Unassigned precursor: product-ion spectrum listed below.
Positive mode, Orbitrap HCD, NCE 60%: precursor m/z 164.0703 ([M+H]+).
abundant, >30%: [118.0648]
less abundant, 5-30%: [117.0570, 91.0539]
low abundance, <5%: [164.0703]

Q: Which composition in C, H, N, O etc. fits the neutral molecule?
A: C9H9NO2
Q: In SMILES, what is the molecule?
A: O=C(O)C1Cc2cccnc2C1
